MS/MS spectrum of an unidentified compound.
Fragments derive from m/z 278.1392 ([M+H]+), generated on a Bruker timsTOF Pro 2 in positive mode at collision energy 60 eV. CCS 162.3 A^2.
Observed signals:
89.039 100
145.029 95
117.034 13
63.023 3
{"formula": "C15H19NO4", "groups": "amide, alcohol, benzene ring, furan", "name": "N-[3-hydroxy-2-(hydroxymethyl)-2-methylpropyl]-N-methyl-1-benzofuran-3-carboxamide", "smiles": "o1cc(C(=O)N(C)CC(C)(CO)CO)c2ccccc12"}
